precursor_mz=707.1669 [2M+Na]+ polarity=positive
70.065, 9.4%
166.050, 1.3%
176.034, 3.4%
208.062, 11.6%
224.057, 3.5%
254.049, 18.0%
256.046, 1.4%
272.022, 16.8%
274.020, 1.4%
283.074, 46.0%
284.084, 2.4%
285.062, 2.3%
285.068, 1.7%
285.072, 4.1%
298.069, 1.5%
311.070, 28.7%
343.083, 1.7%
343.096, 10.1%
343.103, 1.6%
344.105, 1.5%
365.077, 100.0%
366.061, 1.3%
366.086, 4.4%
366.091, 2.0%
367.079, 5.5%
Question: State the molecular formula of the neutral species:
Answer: C14H18N2O6S
Question: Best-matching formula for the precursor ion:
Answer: C28H36N4NaO12S2+
Question: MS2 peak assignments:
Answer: 283.074 C12H15N2O4S+; 176.034 C9H6NO3+; 70.065 C4H8N+
Question: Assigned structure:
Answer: COC(=O)c1cc(S(=O)(=O)N2CCCC2)ccc1OCC(N)=O
Question: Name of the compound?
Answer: methyl 2-(carbamoylmethoxy)-5-(pyrrolidine-1-sulfonyl)benzoate
Question: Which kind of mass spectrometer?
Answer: Bruker timsTOF Pro 2
Question: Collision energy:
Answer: 60 eV
Question: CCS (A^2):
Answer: 251.9
